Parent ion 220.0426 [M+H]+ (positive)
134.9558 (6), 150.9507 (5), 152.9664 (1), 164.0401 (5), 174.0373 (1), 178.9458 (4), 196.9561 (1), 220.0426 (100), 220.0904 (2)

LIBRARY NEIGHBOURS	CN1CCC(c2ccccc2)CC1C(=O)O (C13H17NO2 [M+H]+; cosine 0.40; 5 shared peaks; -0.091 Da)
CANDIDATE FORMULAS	C11H9NO2S (-0.3 ppm), C9H3F2N5 (-1.5 ppm), C6H10ClN5S (+3.6 ppm), C6H12F3NS2 (-4.6 ppm), C8H7F2NO4 (+4.6 ppm); 6 CHNOPSFCl formulas within 5 ppm
FORMULA	C11H9NO2S
INSTRUMENT	Orbitrap ID-X
COLLISION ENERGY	NCE 20%
